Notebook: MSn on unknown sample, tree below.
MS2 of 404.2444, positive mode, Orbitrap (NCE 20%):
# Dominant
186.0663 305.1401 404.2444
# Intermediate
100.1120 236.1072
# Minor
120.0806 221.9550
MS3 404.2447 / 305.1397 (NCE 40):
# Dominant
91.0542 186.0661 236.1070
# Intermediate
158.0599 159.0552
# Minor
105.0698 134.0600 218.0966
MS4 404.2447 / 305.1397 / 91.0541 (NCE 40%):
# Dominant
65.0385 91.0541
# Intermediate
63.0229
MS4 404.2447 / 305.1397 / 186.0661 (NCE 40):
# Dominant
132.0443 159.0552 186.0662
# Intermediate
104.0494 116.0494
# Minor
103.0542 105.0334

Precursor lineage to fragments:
C24H30N5O+, minus C6H13N gives C18H17N4O+, minus C11H10N4O gives C7H7+
C24H30N5O+, minus C6H13N gives C18H17N4O+, minus C8H9N gives C10H8N3O+
Which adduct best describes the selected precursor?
[M+H]+
Assigned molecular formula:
C24H29N5O
Canonical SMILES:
CC1CCN(C(CNC(=O)c2ccccc2Cn2cncn2)c2ccccc2)CC1
